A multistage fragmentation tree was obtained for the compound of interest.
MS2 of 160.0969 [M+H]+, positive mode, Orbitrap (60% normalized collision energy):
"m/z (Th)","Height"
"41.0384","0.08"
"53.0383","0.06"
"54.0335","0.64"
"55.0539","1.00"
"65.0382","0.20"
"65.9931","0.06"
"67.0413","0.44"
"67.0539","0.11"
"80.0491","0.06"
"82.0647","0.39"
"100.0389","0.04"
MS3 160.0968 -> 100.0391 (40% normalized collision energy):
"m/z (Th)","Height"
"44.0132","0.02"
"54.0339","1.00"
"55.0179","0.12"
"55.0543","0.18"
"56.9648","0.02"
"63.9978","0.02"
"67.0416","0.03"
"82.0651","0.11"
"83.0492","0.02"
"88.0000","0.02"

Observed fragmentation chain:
C7H14NO3+ -(C3H8O)-> C4H6NO2+
Q: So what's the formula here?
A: C7H13NO3
Q: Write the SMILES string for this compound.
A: COC1(C(N)C(=O)O)CCC1
